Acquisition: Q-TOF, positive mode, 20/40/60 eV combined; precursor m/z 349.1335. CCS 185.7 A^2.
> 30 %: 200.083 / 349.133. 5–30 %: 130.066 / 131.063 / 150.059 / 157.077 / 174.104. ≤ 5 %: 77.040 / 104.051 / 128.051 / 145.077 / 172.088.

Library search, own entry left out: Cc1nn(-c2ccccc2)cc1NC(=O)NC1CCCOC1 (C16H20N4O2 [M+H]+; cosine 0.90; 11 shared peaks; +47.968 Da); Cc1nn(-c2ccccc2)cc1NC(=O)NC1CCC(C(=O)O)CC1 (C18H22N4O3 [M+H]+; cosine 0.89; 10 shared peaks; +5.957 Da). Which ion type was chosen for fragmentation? [M+H]+. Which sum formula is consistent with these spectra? C16H20N4O3S. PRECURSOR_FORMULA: C16H21N4O3S+. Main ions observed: 200.083 C11H10N3O+, 174.104 C10H12N3+, 172.088 C10H10N3+, 157.077 C10H9N2+, 150.059 C5H12NO2S+. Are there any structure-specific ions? 77.040 = phenyl. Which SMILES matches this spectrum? C1CC(C)(NC(=O)Nc2cn(-c3ccccc3)nc2C)CS1(=O)=O. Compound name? 1-(3-methyl-1,1-dioxo-1lambda6-thiolan-3-yl)-3-(3-methyl-1-phenyl-1H-pyrazol-4-yl)urea.
